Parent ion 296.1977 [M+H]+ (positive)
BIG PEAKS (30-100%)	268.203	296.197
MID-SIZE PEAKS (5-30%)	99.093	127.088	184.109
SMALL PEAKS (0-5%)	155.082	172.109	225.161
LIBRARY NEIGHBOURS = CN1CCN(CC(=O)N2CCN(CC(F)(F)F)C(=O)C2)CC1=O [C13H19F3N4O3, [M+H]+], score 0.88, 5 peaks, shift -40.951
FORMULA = C15H25N3O3
FRAGMENTS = 268.203 C14H26N3O2+; 225.161 C12H21N2O2+; 184.109 C8H14N3O2+; 172.109 C7H14N3O2+; 127.088 C6H11N2O+; 99.093 C5H11N2+
SMILES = CN1CCN(CC(=O)NCC23CCCC2OCC3)CC1=O
INSTRUMENT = Bruker timsTOF Pro 2
COLLISION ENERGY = 20 eV
CCS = 164.5
